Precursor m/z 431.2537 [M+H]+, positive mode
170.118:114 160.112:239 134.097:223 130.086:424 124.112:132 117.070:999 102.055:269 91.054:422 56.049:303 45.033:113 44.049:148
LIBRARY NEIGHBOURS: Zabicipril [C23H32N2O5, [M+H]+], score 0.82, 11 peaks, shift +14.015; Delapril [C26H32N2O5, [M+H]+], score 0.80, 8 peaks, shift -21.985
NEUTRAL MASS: 430.2468
CANDIDATE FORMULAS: C24H34N2O5 (-0.8 ppm), C18H35N6O4P (+1.6 ppm), C14H36Cl2N10O (+3.2 ppm), C23H37F2O3P (+3.7 ppm), C22H39O6P (-4.7 ppm); 42 CHNOPSFCl formulas within 5 ppm
FORMULA: C24H34N2O5
FRAGMENTS: 160.112 C11H14N+; 134.097 C9H12N+; 130.086 C6H12NO2+; 117.070 C9H9+; 102.055 C4H8NO2+; 91.054 C7H7+; 56.049 C3H6N+; 44.049 C2H6N+
RDBE: 9
SMILES: CCOC(=O)C(CCc1ccccc1)NC(C)C(=O)N1C(C(=O)O)CC2CCCCC21
NAME: trandolapril
INSTRUMENT: Orbitrap ID-X
COLLISION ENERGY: NCE 60
